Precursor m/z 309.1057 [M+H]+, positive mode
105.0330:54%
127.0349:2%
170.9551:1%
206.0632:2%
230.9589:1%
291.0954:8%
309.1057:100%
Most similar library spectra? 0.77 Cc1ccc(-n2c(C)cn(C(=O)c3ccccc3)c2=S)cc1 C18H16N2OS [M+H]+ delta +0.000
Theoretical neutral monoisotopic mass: 308.0983
Possible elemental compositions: C18H16N2OS (+0.3 ppm), C13H19F2O4P (-1.6 ppm), C17H18ClFO2 (+1.6 ppm), C10H20N4O3S2 (+2.4 ppm); 22 CHNOPSFCl formulas within 5 ppm
Give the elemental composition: C18H16N2OS
Exercise: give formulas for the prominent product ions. 291.0954 C18H15N2S+; 105.0330 C7H5O+
Record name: INH1
Top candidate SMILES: Cc1ccc(-c2csc(NC(=O)c3ccccc3)n2)c(C)c1
Instrument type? Orbitrap ID-X
Energy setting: 20% (normalized)
